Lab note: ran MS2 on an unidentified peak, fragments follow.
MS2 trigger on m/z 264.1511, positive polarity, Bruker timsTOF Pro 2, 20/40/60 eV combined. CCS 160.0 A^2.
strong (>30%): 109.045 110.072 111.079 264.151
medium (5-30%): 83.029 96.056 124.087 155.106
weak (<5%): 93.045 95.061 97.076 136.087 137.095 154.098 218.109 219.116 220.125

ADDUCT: [M+H]+
PRECURSOR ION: C14H19FN3O+
FRAGMENTS: 124.087 C6H10N3+; 110.072 C5H8N3+; 109.045 C7H6F+
FORMULA: C14H18FN3O
SMILES: c1ccc(CNc2c(C)c(C)nn2CCO)cc1F
